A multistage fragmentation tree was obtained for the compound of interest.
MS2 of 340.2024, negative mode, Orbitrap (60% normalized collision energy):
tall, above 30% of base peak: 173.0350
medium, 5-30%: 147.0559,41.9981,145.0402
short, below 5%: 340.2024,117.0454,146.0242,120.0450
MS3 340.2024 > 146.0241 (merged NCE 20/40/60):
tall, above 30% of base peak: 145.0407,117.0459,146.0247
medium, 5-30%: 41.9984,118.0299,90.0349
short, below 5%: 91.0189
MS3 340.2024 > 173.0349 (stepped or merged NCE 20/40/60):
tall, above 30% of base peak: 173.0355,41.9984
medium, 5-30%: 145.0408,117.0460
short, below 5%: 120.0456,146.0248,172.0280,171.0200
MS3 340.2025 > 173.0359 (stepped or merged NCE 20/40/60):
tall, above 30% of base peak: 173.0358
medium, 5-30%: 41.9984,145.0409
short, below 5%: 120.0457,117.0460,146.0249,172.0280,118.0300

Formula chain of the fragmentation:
C20H26N3O2- -(C12H22N2)-> C8H4NO2-
C20H26N3O2- -(C11H21N)-> C9H5N2O2-
C20H26N3O2- -(C11H21N)-> C9H5N2O2-
1. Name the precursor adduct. [M-H]-
2. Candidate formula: C20H27N3O2
3. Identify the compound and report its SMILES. O=C1NCc2c(NC(=O)N3CCCC4(CCCCC4)CC3)cccc21
